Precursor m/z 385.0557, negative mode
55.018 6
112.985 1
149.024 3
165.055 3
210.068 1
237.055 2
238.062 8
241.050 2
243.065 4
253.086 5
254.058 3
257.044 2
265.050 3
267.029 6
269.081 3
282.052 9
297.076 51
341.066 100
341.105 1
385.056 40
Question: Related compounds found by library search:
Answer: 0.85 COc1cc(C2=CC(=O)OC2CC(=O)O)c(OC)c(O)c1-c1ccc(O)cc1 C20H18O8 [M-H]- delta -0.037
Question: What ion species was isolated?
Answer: [M-H]-
Question: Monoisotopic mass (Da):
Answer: 386.0638
Question: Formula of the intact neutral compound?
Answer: C19H14O9
Question: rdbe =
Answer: 13
Question: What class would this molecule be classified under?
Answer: Organic oxygen compounds > Organooxygen compounds
Question: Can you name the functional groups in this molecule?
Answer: lactone, aldehyde, phenol, alcohol, methoxy, benzene ring
Question: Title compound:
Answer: Stictic acid
Question: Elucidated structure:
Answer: COc1cc(C)c2c(c1C=O)Oc1c(c(C)c(O)c3c1C(O)OC3=O)OC2=O
Question: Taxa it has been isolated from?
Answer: Lobaria pulmonaria, Stereocaulon alpinum, Ramalina siliquosa, Lobaria scrobiculata and 12 more
Question: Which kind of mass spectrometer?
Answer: Orbitrap ID-X
Question: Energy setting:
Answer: NCE 20%
